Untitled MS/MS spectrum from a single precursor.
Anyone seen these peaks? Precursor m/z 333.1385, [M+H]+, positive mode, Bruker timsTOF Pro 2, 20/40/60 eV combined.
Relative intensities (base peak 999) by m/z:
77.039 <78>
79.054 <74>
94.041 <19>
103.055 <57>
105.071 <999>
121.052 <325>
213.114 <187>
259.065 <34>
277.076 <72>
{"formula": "C16H20N4O2S", "groups": "aniline nitrogen; nitrile; sulfonamide; benzene ring; pyrazole", "name": "N-(1-tert-butyl-4-cyano-1H-pyrazol-3-yl)-1-(3-methylphenyl)methanesulfonamide", "smiles": "O=S(=O)(Cc1cccc(C)c1)Nc1nn(C(C)(C)C)cc1C#N"}
